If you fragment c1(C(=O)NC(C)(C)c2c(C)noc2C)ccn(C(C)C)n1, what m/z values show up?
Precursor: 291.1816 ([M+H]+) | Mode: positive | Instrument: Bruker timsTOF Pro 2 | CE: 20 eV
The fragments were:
**S (above 30% of base peak)** 137.0713 [C7H9N2O+], 138.0916 [C8H12NO+], 154.0979 [C7H12N3O+]
**M (5-30%)** 96.0814 [C6H10N+], 194.1295 [C10H16N3O+], 291.1818 [C15H23N4O2+]
**W (below 5%)** 95.0245 [C4H3N2O+]
CCS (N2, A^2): 172.5
